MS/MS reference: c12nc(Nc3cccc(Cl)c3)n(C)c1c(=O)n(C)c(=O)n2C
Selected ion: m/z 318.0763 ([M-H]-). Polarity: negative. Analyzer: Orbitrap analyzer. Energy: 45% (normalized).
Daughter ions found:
303.0517 (rel. 100) = C13H10ClN5O2-
302.0439 (rel. 47) = C13H9ClN5O2-
318.0752 (rel. 39) = C14H13ClN5O2-
288.0284 (rel. 15) = C12H7ClN5O2-
233.0589 (rel. 7)
151.0061 (rel. 5)
246.0302 (rel. 4)
